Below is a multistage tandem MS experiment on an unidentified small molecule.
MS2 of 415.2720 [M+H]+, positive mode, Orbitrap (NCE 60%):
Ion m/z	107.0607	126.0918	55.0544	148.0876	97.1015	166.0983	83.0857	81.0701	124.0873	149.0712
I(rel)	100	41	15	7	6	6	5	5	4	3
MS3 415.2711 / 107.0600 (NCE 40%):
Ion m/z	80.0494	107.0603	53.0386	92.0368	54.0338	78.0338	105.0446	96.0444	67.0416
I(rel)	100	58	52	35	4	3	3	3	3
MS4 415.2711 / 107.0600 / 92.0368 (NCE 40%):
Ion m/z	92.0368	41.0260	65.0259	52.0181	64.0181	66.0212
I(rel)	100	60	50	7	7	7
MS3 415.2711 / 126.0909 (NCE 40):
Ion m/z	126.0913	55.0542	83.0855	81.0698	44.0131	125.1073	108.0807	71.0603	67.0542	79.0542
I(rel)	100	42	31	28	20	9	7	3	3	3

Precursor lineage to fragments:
C23H35N4O3+, minus C17H28N2O3 gives C6H7N2+, minus CH3 gives C5H4N2+
C23H35N4O3+, minus C16H23N3O2 gives C7H12NO+
{"formula": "C23H34N4O3", "smiles": "CC(=O)Nc1ccc(CNC(=O)C2CCC(NC(=O)CC3CCCCC3)CC2)cn1"}
